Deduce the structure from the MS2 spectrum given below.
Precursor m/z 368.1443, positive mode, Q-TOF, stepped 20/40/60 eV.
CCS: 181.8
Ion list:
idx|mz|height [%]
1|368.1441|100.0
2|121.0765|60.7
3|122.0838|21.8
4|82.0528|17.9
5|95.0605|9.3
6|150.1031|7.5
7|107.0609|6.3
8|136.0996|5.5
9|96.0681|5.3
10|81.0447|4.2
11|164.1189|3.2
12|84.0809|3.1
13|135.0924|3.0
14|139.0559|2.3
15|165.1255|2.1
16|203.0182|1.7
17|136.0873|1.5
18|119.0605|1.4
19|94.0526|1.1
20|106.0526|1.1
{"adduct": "[M+H]+", "formula": "C17H22FN3O3S", "smiles": "COc1ccc(S(=O)(=O)N(C)CC2CCc3nccn3C2)c(C)c1F"}
